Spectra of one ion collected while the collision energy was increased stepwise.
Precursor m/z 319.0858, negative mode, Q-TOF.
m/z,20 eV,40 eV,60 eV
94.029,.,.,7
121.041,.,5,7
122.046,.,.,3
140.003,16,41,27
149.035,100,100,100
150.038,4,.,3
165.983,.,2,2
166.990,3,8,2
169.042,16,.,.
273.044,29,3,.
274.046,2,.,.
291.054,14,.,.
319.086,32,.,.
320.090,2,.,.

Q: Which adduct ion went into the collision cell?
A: [M-H]-
Q: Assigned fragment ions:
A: 291.054 C14H12ClN2O3-; 273.044 C14H10ClN2O2-; 169.042 C9H10ClO-; 149.035 C7H5N2O2-; 140.003 C7H5ClO-
Q: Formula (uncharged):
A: C16H17ClN2O3
Q: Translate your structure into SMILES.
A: CCOc1c(Cl)cccc1CC(=O)Nc1c[nH]c(=O)c(C)c1
